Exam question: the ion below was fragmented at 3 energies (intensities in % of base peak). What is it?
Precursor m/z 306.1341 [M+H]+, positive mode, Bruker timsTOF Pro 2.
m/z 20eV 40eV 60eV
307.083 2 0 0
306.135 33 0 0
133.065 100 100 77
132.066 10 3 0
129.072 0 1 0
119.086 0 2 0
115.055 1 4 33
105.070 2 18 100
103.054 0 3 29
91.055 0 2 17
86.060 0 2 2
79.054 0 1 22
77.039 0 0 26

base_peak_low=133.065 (C9H9O+); base_peak_high=105.070 (C8H9+)
Fragments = 133.065 C9H9O+; 115.055 C9H7+; 105.070 C8H9+; 103.054 C8H7+; 91.055 C7H7+; 79.054 C6H7+; 77.039 C6H5+
Formula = C16H19NO5
Smiles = C(C(=O)N1CCOC(C(=O)O)C1)C1OCCc2ccccc21
